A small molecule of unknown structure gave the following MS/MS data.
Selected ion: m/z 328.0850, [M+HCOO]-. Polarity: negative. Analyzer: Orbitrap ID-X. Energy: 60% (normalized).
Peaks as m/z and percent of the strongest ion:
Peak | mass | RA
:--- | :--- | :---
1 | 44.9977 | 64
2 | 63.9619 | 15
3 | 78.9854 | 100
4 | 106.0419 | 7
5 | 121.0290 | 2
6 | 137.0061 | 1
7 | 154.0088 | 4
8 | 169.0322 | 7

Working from [M+HCOO]-: M = 328.0850 - 44.9982 = 283.0868 Da.
Taking C13H17NO4S from the 15 candidates at 5 ppm (-3.6 ppm error, RDBE 6).
Fragment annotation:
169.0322 C8H9O2S-, loss of C6H9NO4
154.0088 C7H6O2S-, loss of C7H12NO4
78.9854 CH3O2S-, loss of C13H15NO4
63.9619 O2S-, loss of C14H18NO4
Substructures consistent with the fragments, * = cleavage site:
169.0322 *c1ccc(C)c(S(C)(=O)=O)c1
78.9854 *S(C)(=O)=O
Formula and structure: C13H17NO4S; Cc1ccc(C(=O)NC2CCOC2)cc1S(C)(=O)=O
